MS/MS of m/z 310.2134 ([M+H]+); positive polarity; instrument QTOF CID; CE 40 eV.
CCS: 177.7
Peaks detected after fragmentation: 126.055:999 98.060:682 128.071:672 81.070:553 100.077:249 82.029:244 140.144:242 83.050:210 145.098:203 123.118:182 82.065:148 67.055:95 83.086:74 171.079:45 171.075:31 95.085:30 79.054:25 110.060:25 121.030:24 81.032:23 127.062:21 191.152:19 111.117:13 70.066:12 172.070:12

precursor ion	C16H28N3O3+
fragments	140.144 C9H18N+; 128.071 C6H10NO2+; 126.055 C6H8NO2+; 100.077 C5H10NO+; 98.060 C5H8NO+; 83.050 C5H7O+; 82.029 C4H4NO+; 81.070 C6H9+
formula	C16H27N3O3
smiles	NC(=O)C1CCC(CNC(=O)NC2CC2C2CCCCC2)O1
